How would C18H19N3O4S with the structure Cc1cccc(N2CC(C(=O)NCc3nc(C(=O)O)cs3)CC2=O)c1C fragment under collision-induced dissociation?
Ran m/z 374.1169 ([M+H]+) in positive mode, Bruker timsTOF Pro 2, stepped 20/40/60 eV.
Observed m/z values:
mz,intensity
105.0706,8
111.9859,2
134.0970,100
141.0127,5
141.9965,4
146.0607,5
159.0231,2
160.0762,2
186.0923,3
188.1076,8
216.1026,2
223.0182,5
229.0800,3
241.0287,8
356.1072,12
374.1182,68
CCS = 181.7
